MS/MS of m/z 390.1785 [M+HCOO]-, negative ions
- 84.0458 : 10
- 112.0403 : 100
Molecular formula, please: C17H23N5O3. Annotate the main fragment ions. 112.0403 C5H6NO2-; 84.0458 C4H6NO-. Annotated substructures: amide, lactam, pyrazole. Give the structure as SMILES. CNC(=O)C1CC(=O)N(C2CN(C(=O)c3cnn(CC4CC4)c3)C2)C1. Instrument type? Bruker timsTOF Pro 2. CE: 40 eV. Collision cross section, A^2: 194.7.
